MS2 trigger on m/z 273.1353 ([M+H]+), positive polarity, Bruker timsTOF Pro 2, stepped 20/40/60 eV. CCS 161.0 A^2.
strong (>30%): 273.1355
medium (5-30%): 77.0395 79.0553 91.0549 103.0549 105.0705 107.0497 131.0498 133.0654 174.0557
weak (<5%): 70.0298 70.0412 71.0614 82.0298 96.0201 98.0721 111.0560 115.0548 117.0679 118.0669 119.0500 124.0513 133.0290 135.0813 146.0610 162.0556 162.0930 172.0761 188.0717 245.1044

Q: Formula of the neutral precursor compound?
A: C14H16N4O2
Q: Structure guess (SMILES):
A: CCn1nncc1C(=O)NCC1Cc2ccccc2O1
